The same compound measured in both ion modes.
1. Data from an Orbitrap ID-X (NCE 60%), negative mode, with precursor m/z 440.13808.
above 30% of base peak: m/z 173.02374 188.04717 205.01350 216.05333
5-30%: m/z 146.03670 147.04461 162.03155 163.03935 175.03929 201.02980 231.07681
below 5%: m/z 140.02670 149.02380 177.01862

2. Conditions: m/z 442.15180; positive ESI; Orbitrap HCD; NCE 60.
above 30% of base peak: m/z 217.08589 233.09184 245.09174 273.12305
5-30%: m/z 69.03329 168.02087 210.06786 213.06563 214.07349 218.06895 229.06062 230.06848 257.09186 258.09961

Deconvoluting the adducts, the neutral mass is 441.1454 from 440.13808 as [M-H]-; 441.1445 from 442.15180 as [M+H]+.
Formula	C23H24ClN3O4
Fragments	from the [M+H]+ precursor, 273.12305 C15H17N2O3+, 257.09186 C14H13N2O3+, 245.09174 C13H13N2O3+, 233.09184 C12H13N2O3+, 213.06563 C12H9N2O2+
Smiles	N(C(=O)CCCn1nc(-c2ccc(OC)c(OC)c2)ccc1=O)c1cccc(Cl)c1C
